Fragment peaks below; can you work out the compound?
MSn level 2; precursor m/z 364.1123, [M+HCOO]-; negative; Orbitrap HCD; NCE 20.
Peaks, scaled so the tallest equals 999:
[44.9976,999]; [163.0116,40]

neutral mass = 319.1144
precursor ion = C14H17F3N3O5-
formula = C13H16F3N3O3
rdbe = 6
groups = amide; trifluoromethyl
smiles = O=C(NCCn1nc(C(F)(F)F)ccc1=O)C1CCOCC1
